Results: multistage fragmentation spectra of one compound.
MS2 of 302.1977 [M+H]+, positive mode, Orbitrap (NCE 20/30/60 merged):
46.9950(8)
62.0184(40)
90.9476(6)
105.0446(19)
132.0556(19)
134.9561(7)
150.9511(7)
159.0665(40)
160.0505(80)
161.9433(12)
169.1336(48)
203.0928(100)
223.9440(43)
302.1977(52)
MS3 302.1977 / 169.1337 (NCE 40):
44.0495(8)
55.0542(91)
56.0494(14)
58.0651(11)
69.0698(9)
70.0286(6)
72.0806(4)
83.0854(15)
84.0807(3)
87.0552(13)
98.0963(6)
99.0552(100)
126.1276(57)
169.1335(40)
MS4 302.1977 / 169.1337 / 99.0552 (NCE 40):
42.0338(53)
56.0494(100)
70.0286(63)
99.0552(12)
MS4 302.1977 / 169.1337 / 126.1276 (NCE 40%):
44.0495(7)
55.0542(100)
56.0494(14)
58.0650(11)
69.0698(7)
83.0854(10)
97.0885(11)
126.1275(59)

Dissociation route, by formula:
C16H24N5O+, minus C7H7N3 gives C9H17N2O+, minus C5H10 gives C4H7N2O+
C16H24N5O+, minus C7H7N3 gives C9H17N2O+, minus CHNO gives C8H16N+
Q: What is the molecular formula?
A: C16H23N5O
Q: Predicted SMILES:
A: CC1CCCN(CCNC(=O)c2c(N)nn3ccccc23)C1
